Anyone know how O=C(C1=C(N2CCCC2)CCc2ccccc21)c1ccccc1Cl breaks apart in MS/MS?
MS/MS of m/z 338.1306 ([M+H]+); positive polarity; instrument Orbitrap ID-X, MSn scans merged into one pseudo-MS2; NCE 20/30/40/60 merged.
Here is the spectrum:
**major (>30%)** 199.1354; 338.1304
**moderate (5-30%)** 75.0228; 86.0598; 125.0150; 129.0698; 130.0776; 138.9943; 139.0056; 171.1042; 198.1276; 202.0776; 253.0776
**minor (<5%)** 128.0619; 156.0807; 170.0965; 213.1148; 218.1088
